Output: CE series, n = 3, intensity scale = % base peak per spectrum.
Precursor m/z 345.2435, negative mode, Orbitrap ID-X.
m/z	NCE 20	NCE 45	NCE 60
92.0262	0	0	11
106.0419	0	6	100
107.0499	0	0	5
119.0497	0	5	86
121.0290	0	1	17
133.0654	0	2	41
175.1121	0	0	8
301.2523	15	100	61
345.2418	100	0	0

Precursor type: [M-H]-
What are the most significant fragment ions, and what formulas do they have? 301.2523 C21H33O-; 133.0654 C9H9O-; 121.0290 C7H5O2-; 119.0497 C8H7O-; 106.0419 C7H6O-; 92.0262 C6H4O-
So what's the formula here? C22H34O3
Which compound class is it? Benzenoids > Benzene and substituted derivatives > Benzoic acids and derivatives
Natural-product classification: Polyketides / Aromatic polyketides
Structural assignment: CCCCCCC=CCCCCCCCc1cccc(O)c1C(=O)O
What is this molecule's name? Ginkgolic acid
Organism(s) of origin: Ginkgo biloba, Anacardium occidentale
